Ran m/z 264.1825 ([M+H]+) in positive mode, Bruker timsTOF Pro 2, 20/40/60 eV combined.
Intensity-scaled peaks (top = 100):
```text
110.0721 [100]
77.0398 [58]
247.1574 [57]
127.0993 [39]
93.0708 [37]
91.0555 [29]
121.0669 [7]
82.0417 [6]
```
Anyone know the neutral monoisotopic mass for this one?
263.1746
Which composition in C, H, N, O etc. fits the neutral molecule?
C13H21N5O
Key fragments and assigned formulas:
247.1574 C13H19N4O+, 127.0993 C5H11N4+, 110.0721 C5H8N3+, 93.0708 C7H9+, 77.0398 C6H5+
Which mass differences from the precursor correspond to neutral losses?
H3N (ammonia) to 247.1574
Unsaturation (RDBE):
6
Structure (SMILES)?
CCn1ncc(CNC(=O)C2CC3CC(N)C3C2)n1
Putative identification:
rac-(1R,5R,6S)-6-amino-N-[(2-ethyl-2H-1,2,3-triazol-4-yl)methyl]bicyclo[3.2.0]heptane-3-carboxamide
